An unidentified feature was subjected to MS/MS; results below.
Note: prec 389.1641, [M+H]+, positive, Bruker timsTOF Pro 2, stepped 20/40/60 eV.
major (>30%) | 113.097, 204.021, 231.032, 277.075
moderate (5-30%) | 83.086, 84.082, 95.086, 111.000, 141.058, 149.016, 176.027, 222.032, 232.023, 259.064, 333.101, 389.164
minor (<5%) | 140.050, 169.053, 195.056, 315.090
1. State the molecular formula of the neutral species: C21H25ClN2O3
2. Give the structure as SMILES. CCN(C(=O)c1cccc(Oc2ccc(Cl)cc2)n1)C1CCOC(C)(C)C1
3. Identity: 6-(4-chlorophenoxy)-N-(2,2-dimethyloxan-4-yl)-N-ethylpyridine-2-carboxamide
